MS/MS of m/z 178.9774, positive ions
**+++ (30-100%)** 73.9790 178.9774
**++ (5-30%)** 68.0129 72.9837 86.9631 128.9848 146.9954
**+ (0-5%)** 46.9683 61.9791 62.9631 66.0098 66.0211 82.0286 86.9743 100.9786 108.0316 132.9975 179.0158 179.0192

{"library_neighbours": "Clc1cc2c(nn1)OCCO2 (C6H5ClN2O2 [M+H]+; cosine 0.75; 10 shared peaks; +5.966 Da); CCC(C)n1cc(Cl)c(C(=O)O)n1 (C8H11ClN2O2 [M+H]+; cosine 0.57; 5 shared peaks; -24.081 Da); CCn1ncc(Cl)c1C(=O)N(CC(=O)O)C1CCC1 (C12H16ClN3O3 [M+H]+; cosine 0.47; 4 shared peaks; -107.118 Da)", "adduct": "[M+H]+", "neutral_mass": "177.9701", "formula": "C5H4Cl2N2O", "smiles": "COc1cc(Cl)nnc1Cl", "name": "3,6-dichloro-4-methoxypyridazine", "instrument": "Orbitrap ID-X", "collision_energy": "stepped or merged NCE 20/45/60"}
